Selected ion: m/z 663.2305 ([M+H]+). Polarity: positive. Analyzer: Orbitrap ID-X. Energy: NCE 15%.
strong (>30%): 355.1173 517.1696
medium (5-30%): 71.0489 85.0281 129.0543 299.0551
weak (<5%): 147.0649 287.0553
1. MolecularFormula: C32H38O15
2. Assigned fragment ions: 517.1696 C26H29O11+, 355.1173 C20H19O6+, 147.0649 C6H11O4+, 129.0543 C6H9O3+, 85.0281 C4H5O2+, 71.0489 C4H7O+
3. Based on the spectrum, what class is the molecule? Flavonoids
4. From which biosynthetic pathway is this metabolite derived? Shikimates and Phenylpropanoids > Flavonoids > Flavonols
5. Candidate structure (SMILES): c1(OC2OC(C)C(O)C(O)C2O)c(-c2ccc(O)cc2)oc2c(CC=C(C)C)c(OC3OC(CO)C(O)C(O)C3O)cc(O)c2c1=O
6. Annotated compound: Epimedoside A
